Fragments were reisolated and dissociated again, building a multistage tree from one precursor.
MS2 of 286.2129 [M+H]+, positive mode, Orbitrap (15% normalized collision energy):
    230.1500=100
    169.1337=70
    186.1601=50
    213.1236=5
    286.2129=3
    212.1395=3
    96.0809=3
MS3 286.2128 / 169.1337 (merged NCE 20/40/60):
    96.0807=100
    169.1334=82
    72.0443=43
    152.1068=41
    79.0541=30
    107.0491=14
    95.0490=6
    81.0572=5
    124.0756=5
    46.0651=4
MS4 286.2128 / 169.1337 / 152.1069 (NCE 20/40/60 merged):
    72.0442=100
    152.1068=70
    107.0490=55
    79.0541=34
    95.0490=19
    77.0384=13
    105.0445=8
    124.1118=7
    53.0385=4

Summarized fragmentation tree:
C14H28N3O3+, minus C5H11NO2 gives C9H17N2O+, minus H3N gives C9H14NO+
formula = C14H27N3O3
smiles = CN(C)C(=O)C1CCC(N)C(NC(=O)OC(C)(C)C)C1
